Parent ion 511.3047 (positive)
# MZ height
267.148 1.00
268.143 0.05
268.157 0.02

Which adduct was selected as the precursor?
[2M+Na]+
Which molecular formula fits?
C15H20N2O
Instrument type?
Bruker timsTOF Pro 2
Energy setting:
20 eV
CCS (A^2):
221.1
